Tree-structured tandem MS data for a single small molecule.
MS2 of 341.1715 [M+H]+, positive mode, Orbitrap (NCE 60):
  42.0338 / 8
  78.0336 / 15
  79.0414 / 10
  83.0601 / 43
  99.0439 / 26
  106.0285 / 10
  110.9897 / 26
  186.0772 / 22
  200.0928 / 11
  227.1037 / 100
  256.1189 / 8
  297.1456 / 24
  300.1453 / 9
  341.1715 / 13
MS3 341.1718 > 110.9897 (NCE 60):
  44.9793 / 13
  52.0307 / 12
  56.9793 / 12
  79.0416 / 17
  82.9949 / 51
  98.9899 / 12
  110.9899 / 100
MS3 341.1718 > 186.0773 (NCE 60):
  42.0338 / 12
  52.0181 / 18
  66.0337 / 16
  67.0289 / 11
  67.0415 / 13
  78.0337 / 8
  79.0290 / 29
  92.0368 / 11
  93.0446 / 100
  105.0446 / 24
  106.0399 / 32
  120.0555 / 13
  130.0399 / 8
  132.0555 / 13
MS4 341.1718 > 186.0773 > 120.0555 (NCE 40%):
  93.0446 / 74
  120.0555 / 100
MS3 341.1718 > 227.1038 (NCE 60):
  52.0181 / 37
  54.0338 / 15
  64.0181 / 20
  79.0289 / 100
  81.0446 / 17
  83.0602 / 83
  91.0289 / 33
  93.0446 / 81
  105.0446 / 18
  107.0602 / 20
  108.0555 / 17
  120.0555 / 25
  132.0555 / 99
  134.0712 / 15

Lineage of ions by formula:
C17H21N6O2+ -(C8H13NO2)-> C9H8N5+ -(C3H2N2)-> C6H6N3+
C17H21N6O2+ -(C6H10O2)-> C11H11N6+
{"formula": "C17H20N6O2", "smiles": "Cc1nccn1-c1cc(N2CCC3(CC2)OCCO3)nc2ccnn12"}
